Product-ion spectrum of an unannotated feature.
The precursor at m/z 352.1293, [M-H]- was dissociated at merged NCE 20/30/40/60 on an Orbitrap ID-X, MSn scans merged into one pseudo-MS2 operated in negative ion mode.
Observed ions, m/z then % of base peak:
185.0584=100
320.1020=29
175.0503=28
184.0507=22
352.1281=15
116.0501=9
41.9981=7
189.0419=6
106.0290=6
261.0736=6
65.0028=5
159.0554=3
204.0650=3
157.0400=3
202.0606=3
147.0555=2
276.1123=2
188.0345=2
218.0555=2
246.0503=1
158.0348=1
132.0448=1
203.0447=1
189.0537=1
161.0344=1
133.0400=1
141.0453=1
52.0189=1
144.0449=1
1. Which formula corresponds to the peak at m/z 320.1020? C18H14N3O3-
2. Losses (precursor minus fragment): CH4O (methanol) to 320.1020
3. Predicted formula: C19H19N3O4
4. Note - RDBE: 12
5. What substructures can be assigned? ester; amide; methoxy; benzene ring; pyridine
6. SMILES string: COC(=O)C(Cc1ccccc1)NC(=O)c1cc(C)nc2onc(C)c12
